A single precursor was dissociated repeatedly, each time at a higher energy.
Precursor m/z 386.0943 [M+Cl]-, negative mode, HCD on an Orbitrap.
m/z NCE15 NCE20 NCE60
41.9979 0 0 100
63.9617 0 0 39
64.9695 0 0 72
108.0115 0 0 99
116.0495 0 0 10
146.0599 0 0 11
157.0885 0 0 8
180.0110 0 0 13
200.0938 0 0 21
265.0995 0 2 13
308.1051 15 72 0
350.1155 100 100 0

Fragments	180.0110 C8H6NO2S-; 108.0115 C2H6NO2S-; 64.9695 HO2S-; 63.9617 O2S-; 41.9979 CNO-
Formula	C16H21N3O4S
Smiles	CCNS(=O)(=O)c1cc(-c2c(CC)noc2NC(C)=O)ccc1C
Name	N-{3-ETHYL-4-[3-(ETHYLSULFAMOYL)-4-METHYLPHENYL]-1,2-OXAZOL-5-YL}ACETAMIDE
